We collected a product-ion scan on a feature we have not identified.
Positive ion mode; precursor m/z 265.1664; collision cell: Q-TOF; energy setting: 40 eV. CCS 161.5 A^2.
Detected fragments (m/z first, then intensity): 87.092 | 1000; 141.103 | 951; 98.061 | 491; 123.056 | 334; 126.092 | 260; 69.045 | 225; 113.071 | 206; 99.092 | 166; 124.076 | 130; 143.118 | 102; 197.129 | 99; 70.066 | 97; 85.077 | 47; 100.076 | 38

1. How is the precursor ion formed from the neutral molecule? [M+H]+
2. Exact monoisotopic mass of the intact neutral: 264.1586
3. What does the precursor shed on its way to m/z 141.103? C6H8N2O
4. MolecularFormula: C13H20N4O2
5. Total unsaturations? 6
6. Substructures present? amide, piperazine, pyrazole
7. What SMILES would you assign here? c1ccn(CCC(=O)N2CCN(C(=O)CC)CC2)n1
